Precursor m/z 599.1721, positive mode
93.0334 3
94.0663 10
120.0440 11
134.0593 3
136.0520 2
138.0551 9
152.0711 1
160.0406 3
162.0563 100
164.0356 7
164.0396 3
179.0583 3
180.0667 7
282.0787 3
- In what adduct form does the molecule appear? [2M+H]+
- So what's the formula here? C13H17NO5S
- Any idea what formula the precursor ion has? C26H35N2O10S2+
- Label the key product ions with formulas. 164.0356 C8H6NO3+, 162.0563 C9H8NO2+, 138.0551 C7H8NO2+, 120.0440 C7H6NO+, 94.0663 C6H8N+
- Structure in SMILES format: CC(C)(C)S(=O)(=O)CC(=O)Nc1cccc(C(=O)O)c1
- MS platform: Bruker timsTOF Pro 2
- Which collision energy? 60 eV
- Collision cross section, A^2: 230.1
